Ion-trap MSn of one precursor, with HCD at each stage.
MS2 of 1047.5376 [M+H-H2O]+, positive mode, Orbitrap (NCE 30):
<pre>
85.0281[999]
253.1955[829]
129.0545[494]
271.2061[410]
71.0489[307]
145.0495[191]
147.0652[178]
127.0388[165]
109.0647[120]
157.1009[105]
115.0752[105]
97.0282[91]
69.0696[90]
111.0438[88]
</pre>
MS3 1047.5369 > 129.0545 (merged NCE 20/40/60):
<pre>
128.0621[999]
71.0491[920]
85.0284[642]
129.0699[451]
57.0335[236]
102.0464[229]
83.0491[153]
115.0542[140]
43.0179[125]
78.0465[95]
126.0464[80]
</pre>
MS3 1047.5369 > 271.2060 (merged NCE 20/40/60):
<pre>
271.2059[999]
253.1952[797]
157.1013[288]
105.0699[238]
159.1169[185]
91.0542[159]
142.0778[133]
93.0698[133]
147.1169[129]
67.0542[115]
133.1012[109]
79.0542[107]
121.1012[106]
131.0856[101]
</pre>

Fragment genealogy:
C51H83O22+ -(C45H74O19)-> C6H9O3+
Write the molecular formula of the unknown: C51H84O23
Chemical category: Steroidal glycosides
Biosynthetic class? Terpenoids / Steroids
Canonical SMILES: CC(CCC1(O)OC2CC3C4CC=C5CC(OC6OC(CO)C(OC7OC(CO)C(O)C(O)C7O)C(O)C6OC6OC(C)C(O)C(O)C6O)CCC5(C)C4CCC3(C)C2C1C)COC1OC(CO)C(O)C(O)C1O
Can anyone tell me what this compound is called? Protodeltonin
